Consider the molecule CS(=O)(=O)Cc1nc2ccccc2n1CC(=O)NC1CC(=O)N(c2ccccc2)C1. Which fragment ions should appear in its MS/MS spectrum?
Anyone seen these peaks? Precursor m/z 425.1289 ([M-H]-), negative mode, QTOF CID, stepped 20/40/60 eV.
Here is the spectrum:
mz,intensity
78.985,5
130.053,5
143.061,8
145.076,30
147.056,5
168.056,4
209.040,6
223.055,29
266.060,18
425.129,100
Collision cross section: 227.4
